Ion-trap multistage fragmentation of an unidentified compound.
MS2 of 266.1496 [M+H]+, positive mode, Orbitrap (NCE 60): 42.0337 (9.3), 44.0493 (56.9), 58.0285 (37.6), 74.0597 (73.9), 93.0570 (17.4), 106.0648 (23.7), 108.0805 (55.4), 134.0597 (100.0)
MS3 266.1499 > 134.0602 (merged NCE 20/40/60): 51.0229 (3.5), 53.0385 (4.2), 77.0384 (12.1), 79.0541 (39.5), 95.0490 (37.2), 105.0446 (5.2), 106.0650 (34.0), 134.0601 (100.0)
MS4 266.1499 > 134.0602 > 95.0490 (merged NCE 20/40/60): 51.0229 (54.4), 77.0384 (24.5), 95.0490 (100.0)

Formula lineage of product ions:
C13H20N3O3+ -(C5H12N2O2)-> C8H8NO+ -(C2HN)-> C6H7O+
Identify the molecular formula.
C13H19N3O3
Candidate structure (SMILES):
CNC(=O)c1ccc(NC(=O)C(N)COC)c(C)c1
